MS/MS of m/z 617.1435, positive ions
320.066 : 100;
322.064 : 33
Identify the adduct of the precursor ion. [2M+Na]+. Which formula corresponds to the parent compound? C14H16ClNO4. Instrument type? Bruker timsTOF Pro 2. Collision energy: 40 eV. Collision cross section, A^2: 244.6.
